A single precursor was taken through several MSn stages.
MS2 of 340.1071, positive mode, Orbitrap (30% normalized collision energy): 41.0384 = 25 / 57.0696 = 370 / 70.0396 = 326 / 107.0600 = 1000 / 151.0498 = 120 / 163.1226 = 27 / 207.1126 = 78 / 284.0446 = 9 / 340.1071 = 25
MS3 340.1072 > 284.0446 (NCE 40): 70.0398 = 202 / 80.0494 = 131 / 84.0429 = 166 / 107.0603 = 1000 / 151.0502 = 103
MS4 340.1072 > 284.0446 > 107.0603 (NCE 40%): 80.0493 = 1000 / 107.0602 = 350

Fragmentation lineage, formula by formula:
C13H18N5O4S+ -(C4H8)-> C9H10N5O4S+
adduct: [M+H]+
formula: C13H17N5O4S
smiles: CCCCOC(=O)Nc1ccc(S(=O)(=O)Nn2cnnc2)cc1
